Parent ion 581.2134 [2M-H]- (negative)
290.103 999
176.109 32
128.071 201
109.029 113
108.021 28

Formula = C15H17NO5
Precursor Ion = C30H33N2O10-
Fragments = 290.103 C15H16NO5-; 176.109 C11H14NO-; 128.071 C6H10NO2-; 109.029 C6H5O2-
Smiles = c12ccccc1OC(C(=O)NC(C)(C(=O)O)C1CC1)CO2
Instrument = Bruker timsTOF Pro 2
Collision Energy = stepped 20/40/60 eV
Ccs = 232.3
